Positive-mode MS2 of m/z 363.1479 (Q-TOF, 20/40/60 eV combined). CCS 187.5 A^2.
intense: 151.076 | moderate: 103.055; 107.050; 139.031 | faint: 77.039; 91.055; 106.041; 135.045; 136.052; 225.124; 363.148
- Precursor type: [M+H]+
- PRECURSOR_FORMULA: C19H24ClN2O3+
- Assign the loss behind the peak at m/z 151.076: C10H13ClN2O
- Elemental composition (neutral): C19H23ClN2O3
- Moieties: amide; methoxy; secondary amine; benzene ring; aryl chloride
- Output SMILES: COc1ccc(CNC(=O)CNC(C)c2ccccc2Cl)cc1OC
